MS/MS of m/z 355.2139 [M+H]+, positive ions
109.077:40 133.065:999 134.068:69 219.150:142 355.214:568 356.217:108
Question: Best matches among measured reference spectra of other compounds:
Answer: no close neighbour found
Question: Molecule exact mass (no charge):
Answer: 354.2056
Question: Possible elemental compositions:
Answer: C17H35FO2S2 (+1.1 ppm), C20H26N4O2 (+3.0 ppm), C12H30N6O4S (+4.8 ppm), C17H36ClO3P (-6.9 ppm); 38 CHNOPSFCl formulas within 10 ppm
Question: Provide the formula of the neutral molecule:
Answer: C20H26N4O2
Question: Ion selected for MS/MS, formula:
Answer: C20H27N4O2+
Question: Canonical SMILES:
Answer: CCc1ccc(C(=O)N2CCN(C(=O)Cc3c(C)n[nH]c3C)CC2)cc1
Question: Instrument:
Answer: Bruker timsTOF Pro 2
Question: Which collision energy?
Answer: 20 eV
Question: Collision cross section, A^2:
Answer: 190.2
